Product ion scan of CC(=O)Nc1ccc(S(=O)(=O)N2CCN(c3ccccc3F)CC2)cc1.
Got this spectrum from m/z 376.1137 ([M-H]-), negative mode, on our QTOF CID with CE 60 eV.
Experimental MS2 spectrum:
91.0428 (13) C6H5N- / 107.0379 (2) / 118.0302 (52) C7H4NO- / 133.0536 (100) C8H7NO- / 134.0251 (21) / 149.0485 (8)
